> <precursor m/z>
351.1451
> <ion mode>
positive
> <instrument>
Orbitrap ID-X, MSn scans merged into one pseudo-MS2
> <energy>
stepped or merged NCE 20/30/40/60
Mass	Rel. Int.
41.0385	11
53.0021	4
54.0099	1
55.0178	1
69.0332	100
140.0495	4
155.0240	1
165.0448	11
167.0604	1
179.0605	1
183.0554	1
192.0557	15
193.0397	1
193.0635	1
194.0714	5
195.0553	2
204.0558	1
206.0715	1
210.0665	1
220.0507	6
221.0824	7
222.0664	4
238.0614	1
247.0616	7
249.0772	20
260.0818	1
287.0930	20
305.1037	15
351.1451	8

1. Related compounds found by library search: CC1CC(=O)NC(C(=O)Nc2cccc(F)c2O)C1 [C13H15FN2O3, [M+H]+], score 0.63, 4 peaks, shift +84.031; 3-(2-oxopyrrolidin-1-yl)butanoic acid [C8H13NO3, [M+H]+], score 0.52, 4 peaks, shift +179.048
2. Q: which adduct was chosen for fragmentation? [M+H]+
3. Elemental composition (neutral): C19H18N4O3
4. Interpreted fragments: 305.1037 C17H13N4O2+; 287.0930 C17H11N4O+; 249.0772 C14H9N4O+; 192.0557 C12H6N3+; 69.0332 C4H5O+
5. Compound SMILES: c12c(C(=O)OCC)c[nH]c1ncnc2-c1cccc(NC(=O)C(=C)C)c1
6. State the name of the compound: JAK3-IN-6
